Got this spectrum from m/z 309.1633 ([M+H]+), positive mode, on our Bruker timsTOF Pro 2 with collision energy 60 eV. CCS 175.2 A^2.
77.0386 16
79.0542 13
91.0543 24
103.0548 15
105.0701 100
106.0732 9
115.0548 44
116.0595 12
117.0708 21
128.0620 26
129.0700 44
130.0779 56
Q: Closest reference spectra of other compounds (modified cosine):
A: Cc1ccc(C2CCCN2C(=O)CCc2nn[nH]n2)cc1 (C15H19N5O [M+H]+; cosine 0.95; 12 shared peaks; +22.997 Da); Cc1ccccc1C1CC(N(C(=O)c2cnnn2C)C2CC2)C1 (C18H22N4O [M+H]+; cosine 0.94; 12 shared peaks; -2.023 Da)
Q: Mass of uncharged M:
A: 308.1558
Q: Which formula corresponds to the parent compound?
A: C16H24N2O2S
Q: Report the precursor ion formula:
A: C16H25N2O2S+
Q: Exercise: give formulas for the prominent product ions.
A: 130.0779 C10H10+; 129.0700 C10H9+; 128.0620 C10H8+; 115.0548 C9H7+; 105.0701 C8H9+
Q: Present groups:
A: secondary amine; sulfonamide; benzene ring
Q: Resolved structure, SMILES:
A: Cc1ccc(C(NCCN2CCCS2(=O)=O)C2CC2)cc1
